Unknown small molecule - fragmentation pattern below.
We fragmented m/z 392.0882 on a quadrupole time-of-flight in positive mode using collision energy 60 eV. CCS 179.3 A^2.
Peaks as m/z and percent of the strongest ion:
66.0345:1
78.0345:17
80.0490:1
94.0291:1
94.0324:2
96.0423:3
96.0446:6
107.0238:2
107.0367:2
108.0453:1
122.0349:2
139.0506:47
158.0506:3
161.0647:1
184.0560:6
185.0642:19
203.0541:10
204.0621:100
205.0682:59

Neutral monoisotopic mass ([M+H]+): 392.0882 - 1.0073 = 391.0809 Da
Candidate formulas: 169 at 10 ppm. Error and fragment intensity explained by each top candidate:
C13H13N9O4S -0.5 ppm, 100%
C16H9F4N7O +1.2 ppm, 100%
C13H10F5N7O2 -1.8 ppm, 100%
C18H15F2N3O3S +1.8 ppm, 100%
Candidates C18H15F2N3O3S and C13H13N9O4S share identical fragment coverage; final call C18H15F2N3O3S (+1.8 ppm, RDBE 12).
With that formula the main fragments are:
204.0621 C12H8F2N+, loss of C6H8N2O3S
184.0560 C12H7FN+, loss of C6H9FN2O3S
Rough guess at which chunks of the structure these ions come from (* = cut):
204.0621 *Nc1ccc(F)cc1-c1ccc(F)cc1
The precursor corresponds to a C18H15F2N3O3S species with structure Cn1cc(S(=O)(=O)Nc2ccc(F)cc2-c2ccc(F)cc2)cc1C(N)=O.
